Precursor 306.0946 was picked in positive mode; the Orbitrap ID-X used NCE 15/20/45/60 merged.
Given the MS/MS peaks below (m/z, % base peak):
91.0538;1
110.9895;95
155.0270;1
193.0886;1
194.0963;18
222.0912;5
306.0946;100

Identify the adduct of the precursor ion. [M+H]+
Write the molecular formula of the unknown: C19H15NOS
Resolved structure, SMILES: O=C(c1cccs1)N1c2ccccc2CCc2ccccc21
